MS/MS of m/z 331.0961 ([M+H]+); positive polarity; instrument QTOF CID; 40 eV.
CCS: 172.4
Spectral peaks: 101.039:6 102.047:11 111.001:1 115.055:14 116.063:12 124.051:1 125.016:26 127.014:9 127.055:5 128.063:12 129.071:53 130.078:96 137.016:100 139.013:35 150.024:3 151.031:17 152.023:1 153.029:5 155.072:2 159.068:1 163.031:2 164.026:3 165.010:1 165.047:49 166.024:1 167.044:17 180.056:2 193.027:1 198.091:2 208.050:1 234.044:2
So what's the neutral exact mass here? 330.0884. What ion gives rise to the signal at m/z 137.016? C8H6Cl+. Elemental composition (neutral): C16H15ClN4O2. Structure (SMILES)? Cc1nc(Cc2noc(C3(c4cccc(Cl)c4)CCC3)n2)no1.
